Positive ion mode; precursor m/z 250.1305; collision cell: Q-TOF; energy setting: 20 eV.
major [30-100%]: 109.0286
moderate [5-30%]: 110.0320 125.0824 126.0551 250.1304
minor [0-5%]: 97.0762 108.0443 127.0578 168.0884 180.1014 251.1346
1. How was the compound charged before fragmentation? [M+H]+
2. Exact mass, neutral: 249.1226
3. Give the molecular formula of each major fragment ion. 126.0551 C6H8NO2+, 125.0824 C5H9N4+, 109.0286 C6H5O2+
4. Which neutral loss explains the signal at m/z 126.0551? C5H8N4
5. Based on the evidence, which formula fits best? C11H15N5O2
6. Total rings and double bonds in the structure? 7
7. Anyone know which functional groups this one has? amide, furan
8. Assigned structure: CCCC(NC(=O)c1occc1C)c1nnn[nH]1
9. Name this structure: 3-methyl-N-[1-(1H-1,2,3,4-tetrazol-5-yl)butyl]furan-2-carboxamide
